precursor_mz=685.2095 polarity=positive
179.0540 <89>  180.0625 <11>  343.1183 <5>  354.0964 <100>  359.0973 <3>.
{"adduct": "[2M+Na]+", "formula": "C17H18ClN3O2", "instrument": "Bruker timsTOF Pro 2", "collision_energy": "60 eV", "ccs": "261.0"}
